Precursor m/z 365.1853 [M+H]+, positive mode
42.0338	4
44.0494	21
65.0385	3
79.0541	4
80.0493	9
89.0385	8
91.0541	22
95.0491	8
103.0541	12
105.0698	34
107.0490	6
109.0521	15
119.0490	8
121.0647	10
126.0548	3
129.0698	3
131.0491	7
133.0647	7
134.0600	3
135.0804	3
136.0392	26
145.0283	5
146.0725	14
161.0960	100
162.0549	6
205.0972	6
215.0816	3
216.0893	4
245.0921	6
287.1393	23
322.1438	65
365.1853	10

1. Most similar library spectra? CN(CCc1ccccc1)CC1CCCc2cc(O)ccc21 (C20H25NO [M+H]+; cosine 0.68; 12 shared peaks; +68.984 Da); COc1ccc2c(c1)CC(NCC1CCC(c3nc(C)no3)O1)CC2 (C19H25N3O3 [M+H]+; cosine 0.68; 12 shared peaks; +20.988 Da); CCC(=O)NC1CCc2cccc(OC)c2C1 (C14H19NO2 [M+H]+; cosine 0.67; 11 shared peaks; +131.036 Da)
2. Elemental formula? C22H24N2O3
3. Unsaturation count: 12
4. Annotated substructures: amide, lactam, methoxy, benzene ring
5. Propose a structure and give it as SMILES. COc1ccccc1C1(CNC(=O)C2CN(C)C(=O)c3ccccc32)CC1
6. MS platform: Orbitrap ID-X, MSn scans merged into one pseudo-MS2
7. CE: NCE 15/20/30/40/60 merged
